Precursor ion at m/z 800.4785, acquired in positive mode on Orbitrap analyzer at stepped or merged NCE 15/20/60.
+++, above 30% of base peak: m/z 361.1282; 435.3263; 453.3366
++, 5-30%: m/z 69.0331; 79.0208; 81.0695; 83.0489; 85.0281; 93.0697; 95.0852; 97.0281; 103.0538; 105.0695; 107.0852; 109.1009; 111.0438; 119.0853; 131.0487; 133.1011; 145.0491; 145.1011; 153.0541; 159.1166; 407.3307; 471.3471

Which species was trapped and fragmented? [M+NH4]+. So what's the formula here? C41H66O14. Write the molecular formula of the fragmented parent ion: C41H70NO14+. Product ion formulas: 471.3471 C30H47O4+; 453.3366 C30H45O3+; 435.3263 C30H43O2+; 153.0541 C8H9O3+; 111.0438 C6H7O2+; 107.0852 C8H11+; 95.0852 C7H11+; 85.0281 C4H5O2+. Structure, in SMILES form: CC(=CCCC(C)C1CC(O)C2(C)C3CCC4C(C)(C)C(OC5OCC(O)C(O)C5OC5OC(CO)C(O)C(O)C5O)CCC45CC35CC(O)C12C)C(=O)O.
